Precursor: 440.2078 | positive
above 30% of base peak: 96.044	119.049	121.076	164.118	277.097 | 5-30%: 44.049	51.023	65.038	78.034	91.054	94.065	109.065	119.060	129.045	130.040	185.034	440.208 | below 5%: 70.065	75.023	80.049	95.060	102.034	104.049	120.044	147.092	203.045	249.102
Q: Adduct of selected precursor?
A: [M+H]+
Q: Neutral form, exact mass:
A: 439.2008
Q: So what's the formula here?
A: C26H25N5O2
Q: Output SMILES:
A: Cc1cccc(C(=O)Nc2c(C(=O)N3CCN(c4ccccn4)CC3)[nH]c3ccccc23)c1
Q: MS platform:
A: Orbitrap ID-X, MSn scans merged into one pseudo-MS2
Q: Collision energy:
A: NCE 15/20/40/60 merged
